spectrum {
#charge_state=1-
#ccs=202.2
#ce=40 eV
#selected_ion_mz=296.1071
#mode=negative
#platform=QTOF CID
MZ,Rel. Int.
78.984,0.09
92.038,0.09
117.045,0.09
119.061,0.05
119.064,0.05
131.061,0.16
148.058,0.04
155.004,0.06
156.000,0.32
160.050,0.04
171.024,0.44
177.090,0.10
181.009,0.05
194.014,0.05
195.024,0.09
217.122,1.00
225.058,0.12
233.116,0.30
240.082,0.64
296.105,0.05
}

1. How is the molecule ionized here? [M-H]-
2. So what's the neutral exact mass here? 297.1147
3. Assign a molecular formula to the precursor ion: C13H18N3O3S-
4. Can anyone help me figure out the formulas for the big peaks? 240.082 C10H14N3O2S-, 217.122 C12H15N3O-, 171.024 C6H7N2O2S-
5. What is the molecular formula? C13H19N3O3S
6. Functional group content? amide, sulfone, pyridine, pyrrolidine
7. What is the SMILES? CCC(=O)N1CCC(Nc2ccc(S(C)(=O)=O)cn2)C1
